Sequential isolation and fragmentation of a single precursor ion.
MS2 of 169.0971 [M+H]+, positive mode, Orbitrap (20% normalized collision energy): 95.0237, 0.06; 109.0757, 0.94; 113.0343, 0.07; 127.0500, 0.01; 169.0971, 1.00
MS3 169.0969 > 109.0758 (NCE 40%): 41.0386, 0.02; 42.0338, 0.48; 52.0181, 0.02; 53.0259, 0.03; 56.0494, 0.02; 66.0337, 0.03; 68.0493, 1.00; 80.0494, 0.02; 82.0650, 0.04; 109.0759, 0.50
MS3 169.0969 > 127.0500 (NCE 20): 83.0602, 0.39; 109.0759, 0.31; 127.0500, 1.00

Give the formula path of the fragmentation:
C8H13N2O2+ -(C2H4O2)-> C6H9N2+
C8H13N2O2+ -(C3H6)-> C5H7N2O2+
1. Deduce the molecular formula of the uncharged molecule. C8H12N2O2
2. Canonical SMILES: c1(CCC(=O)O)cn(C)nc1C
